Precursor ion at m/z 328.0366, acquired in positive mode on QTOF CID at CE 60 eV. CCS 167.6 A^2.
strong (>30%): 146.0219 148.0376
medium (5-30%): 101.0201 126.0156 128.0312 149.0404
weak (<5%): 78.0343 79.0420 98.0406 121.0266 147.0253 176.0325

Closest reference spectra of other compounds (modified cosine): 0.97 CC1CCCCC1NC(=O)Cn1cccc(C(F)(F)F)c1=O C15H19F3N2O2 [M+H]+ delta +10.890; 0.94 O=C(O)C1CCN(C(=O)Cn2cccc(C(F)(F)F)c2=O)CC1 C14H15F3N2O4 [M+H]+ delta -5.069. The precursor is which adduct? [M+H]+. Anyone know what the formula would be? C13H8F3N3O2S. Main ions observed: 148.0376 C6H5F3N+, 146.0219 C6H3F3N+, 128.0312 C6H4F2N+. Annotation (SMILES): c1cc(C(F)(F)F)cn(Cc2nc(-c3ccsc3)no2)c1=O.
